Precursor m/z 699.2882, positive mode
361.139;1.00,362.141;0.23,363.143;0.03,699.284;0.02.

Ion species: [2M+Na]+
What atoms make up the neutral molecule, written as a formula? C17H18N6O2
Instrument: Bruker timsTOF Pro 2
CE: 20 eV
Collision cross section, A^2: 252.5
